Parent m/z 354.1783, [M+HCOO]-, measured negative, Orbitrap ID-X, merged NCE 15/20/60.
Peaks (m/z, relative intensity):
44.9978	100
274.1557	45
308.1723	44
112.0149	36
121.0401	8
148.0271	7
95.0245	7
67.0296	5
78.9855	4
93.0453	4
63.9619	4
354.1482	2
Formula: C14H23N5O3
Smiles: CC(C)(CNC(=O)CCn1cc([N+](=O)[O-])cn1)N1CCCC1
